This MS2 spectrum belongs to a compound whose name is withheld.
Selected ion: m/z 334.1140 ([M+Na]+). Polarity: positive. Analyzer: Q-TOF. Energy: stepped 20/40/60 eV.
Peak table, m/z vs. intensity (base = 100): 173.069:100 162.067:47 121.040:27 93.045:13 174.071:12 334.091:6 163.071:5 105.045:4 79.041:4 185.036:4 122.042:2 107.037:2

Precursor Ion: C15H16F3N3NaO+
Formula: C15H16F3N3O
Smiles: CN(C)C(=O)c1ccc(CNc2ccc(C(F)(F)F)cc2)[nH]1
